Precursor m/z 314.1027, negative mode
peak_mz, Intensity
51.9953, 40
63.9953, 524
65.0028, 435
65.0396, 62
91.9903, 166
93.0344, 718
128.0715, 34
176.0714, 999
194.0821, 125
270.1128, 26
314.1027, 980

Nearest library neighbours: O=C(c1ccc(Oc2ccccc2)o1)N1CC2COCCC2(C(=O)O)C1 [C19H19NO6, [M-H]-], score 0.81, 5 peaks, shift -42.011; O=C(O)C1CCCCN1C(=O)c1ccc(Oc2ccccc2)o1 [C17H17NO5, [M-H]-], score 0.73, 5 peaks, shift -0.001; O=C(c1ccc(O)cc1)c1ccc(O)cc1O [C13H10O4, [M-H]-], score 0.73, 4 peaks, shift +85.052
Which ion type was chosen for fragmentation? [M-H]-
Neutral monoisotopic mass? 315.1107
Formulas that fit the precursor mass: C9H21N3O7S (-0.1 ppm), C17H17NO5 (-2.2 ppm), C13H13F4N5 (-2.3 ppm), C10H17N7O3S (-4.4 ppm), C18H21NS2 (-5.0 ppm); 22 CHNOPSFCl formulas within 5 ppm
Q: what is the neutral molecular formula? C17H17NO5
Which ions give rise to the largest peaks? 176.0714 C10H10NO2-; 93.0344 C6H5O-; 63.9953 C4O-
Annotated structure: c1ccc(Oc2ccc(C(=O)N3CCC(C(=O)O)CC3)o2)cc1
Instrument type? Orbitrap ID-X, MSn scans merged into one pseudo-MS2
Energy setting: NCE 20/40/45/60 merged
